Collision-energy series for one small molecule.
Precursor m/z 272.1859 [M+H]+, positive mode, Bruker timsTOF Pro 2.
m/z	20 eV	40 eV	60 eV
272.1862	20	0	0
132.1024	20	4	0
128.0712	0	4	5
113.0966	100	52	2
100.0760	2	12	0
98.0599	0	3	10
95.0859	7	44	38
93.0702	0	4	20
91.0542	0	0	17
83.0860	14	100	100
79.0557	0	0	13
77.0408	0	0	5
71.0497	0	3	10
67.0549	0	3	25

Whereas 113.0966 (C7H13O+) is the most intense fragment under gentle conditions, 83.0860 (C6H11+) prevails under harsh ones.
Which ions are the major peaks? 132.1024 C6H14NO2+; 113.0966 C7H13O+; 100.0760 C5H10NO+; 95.0859 C7H11+; 93.0702 C7H9+; 91.0542 C7H7+; 83.0860 C6H11+; 79.0557 C6H7+
Candidate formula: C14H25NO4
Can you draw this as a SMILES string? COCC1COCCN1C(=O)C1OCCC1C(C)C
